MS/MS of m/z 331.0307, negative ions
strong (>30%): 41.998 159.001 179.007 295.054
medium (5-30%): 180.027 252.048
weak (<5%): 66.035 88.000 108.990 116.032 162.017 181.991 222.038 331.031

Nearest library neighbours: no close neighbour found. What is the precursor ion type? [M+Cl]-. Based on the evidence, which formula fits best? C10H11F3N2O5. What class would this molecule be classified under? Nucleosides, nucleotides, and analogues > Pyrimidine nucleosides > Pyrimidine 2-deoxyribonucleosides. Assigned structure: O1C(CO)C(O)CC1n1cc(C(F)(F)F)c(=O)[nH]c1=O. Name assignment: Trifluridine. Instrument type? Orbitrap ID-X, MSn scans merged into one pseudo-MS2. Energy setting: stepped or merged NCE 15/20/40/60.
